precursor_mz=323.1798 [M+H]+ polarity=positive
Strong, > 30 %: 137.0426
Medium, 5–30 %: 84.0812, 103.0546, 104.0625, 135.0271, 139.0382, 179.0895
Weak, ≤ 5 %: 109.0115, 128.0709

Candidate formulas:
C14H24F6O (-1.9 ppm), C17H26N2O2S (+3.2 ppm), C16H28ClFO3 (+4.4 ppm), C13H26N2O7 (-4.6 ppm); 28 CHNOPSFCl formulas within 10 ppm
Determine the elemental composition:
C17H26N2O2S
Write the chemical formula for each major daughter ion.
179.0895 C11H15S+; 137.0426 C8H9S+; 135.0271 C8H7S+; 103.0546 C8H7+; 84.0812 C5H10N+
Structure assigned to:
3-hydroxy-N-{1-[4-(propan-2-ylsulfanyl)phenyl]ethyl}piperidine-1-carboxamide
Report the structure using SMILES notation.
CC(C)Sc1ccc(C(C)NC(=O)N2CCCC(O)C2)cc1
MS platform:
Bruker timsTOF Pro 2
Energy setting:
40 eV
CCS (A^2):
183.0
